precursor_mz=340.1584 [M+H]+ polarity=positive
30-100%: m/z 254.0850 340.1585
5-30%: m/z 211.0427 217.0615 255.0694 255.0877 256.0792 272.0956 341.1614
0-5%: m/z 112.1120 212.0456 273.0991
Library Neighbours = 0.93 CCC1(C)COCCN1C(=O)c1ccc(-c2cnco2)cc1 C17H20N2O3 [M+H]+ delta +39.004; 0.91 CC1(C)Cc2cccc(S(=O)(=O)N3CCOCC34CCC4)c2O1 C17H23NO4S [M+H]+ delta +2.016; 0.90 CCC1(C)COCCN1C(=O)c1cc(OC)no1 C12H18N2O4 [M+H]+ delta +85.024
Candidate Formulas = C17H25NO4S (+2.0 ppm), C16H28Cl2FNO (-6.1 ppm), C13H27ClN3O3P (+9.6 ppm); 42 CHNOPSFCl formulas within 10 ppm
Formula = C17H25NO4S
Precursor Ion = C17H26NO4S+
Fragments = 272.0956 C12H18NO4S+; 255.0694 C12H15O4S+; 254.0850 C12H16NO3S+; 211.0427 C10H11O3S+; 112.1120 C7H14N+
Smiles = CCc1ccc(C(=O)N2CCOCC2(C)CC)cc1S(C)(=O)=O
Instrument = Bruker timsTOF Pro 2
Collision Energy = 20 eV
Ccs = 183.3
